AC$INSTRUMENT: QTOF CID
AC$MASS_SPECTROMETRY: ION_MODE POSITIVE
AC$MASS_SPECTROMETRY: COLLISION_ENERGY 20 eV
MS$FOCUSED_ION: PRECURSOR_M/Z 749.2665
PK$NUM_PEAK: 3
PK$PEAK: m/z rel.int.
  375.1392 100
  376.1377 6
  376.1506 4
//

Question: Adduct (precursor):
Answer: [2M+H]+
Question: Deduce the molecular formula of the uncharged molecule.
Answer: C19H22N2O4S
Question: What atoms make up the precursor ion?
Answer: C38H45N4O8S2+
Question: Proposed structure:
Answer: CCOc1cccc(NS(=O)(=O)c2ccc3c(c2)CC(C)N3C(C)=O)c1
